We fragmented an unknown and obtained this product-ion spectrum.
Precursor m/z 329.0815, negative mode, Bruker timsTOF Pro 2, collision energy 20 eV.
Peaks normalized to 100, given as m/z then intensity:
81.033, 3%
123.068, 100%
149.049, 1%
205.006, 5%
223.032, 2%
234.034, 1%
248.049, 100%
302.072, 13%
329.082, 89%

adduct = [M-H]-
neutral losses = CHN (hydrogen cyanide) to 302.072
formula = C16H15ClN4O2
smiles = Cc1c(Cl)ccc2c(CC(=O)N3CCn4cnnc4C3)coc12
